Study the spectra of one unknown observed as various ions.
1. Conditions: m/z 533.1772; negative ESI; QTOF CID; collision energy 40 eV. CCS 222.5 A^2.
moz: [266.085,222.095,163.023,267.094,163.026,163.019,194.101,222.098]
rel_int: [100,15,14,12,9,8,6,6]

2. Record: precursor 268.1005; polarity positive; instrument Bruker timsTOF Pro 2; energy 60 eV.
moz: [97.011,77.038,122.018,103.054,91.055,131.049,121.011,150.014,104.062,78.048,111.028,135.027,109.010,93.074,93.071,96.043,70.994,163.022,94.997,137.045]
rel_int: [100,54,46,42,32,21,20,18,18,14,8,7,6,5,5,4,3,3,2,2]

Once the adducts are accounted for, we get 267.0922 from 533.1772 as [2M-H]-; 267.0932 from 268.1005 as [M+H]+.
Question: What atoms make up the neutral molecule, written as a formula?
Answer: C13H17NO3S
Question: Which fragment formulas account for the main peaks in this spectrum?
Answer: from the [2M-H]- precursor, 266.085 C13H16NO3S-, 222.095 C12H16NOS-, 194.101 C11H16NS-, 163.023 C9H7OS-
Question: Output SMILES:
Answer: CCN(CC(=O)O)C(=O)C1CC1c1sccc1C
